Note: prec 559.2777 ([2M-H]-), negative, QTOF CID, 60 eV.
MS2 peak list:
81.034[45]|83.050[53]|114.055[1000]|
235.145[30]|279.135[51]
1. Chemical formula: C14H20N2O4
2. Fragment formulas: 279.135 C14H19N2O4-, 235.145 C13H19N2O2-, 114.055 C5H8NO2-, 83.050 C5H7O-, 81.034 C5H5O-
3. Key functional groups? carboxylic acid; amide; pyrrolidine
4. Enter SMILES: CCc1noc(CC)c1CC(=O)N1CCC(C(=O)O)C1
